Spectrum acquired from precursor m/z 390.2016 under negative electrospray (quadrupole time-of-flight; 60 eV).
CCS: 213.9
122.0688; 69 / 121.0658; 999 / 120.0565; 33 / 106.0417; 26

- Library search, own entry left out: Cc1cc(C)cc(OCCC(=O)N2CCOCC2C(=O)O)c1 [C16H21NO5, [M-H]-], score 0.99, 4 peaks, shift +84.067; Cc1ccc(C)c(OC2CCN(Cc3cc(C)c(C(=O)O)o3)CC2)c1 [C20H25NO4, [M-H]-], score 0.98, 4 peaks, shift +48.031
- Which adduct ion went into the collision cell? [M+HCOO]-
- Which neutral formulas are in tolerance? C19H30ClF2N (-0.3 ppm), C17H26F3N3O (+1.7 ppm), C17H29F2N3S (-4.7 ppm), C19H27N3O3 (-5.3 ppm), C17H32ClN3S (+8.3 ppm); 25 CHNOPSFCl formulas within 10 ppm
- Provide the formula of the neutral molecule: C19H27N3O3
- Elemental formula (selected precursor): C20H28N3O5-
- What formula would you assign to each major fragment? 121.0658 C8H9O-, 120.0565 C6H6N3-
- RDB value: 8
- Groups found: lactam, urea, benzene ring
- What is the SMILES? Cc1cc(C)cc(OCCNC(=O)NC2CCC(=O)NC23CCC3)c1
